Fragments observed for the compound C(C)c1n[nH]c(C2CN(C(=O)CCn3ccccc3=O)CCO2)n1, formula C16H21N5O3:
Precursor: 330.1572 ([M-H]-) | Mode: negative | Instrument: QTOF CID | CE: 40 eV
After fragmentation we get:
peak_mz <- c(71.013, 94.030, 96.046, 109.064, 138.067, 163.098, 163.117, 181.109, 235.121, 258.121)
rel <- c(4, 100, 4, 5, 11, 21, 4, 10, 30, 3)
ion <- c("C3H3O2-", "C5H4NO-", "C5H6NO-", NA, "C6H8N3O-", "C8H11N4-", NA, "C8H13N4O-", "C11H15N4O2-", NA)
